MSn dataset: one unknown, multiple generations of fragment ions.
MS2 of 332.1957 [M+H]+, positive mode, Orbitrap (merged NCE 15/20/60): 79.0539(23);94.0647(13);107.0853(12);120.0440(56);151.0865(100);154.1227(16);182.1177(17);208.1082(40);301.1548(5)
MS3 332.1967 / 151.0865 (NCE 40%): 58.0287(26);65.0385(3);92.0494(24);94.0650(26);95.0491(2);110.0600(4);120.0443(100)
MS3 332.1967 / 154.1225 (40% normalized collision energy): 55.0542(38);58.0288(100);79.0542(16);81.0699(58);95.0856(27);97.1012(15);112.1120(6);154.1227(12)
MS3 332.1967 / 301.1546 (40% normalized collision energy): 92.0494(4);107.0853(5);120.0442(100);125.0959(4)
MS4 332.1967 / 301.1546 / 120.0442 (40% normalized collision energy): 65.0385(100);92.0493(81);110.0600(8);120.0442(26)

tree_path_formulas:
C18H26N3O3+, minus C10H15NO2 gives C8H11N2O+
C18H26N3O3+, minus C9H10N2O2 gives C9H16NO+
C18H26N3O3+, minus CH5N gives C17H21N2O3+, minus C10H15NO2 gives C7H6NO+
{"formula": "C18H25N3O3", "smiles": "CNC(=O)c1ccc(NC(=O)CNC(=O)CCC2CCCC2)cc1"}
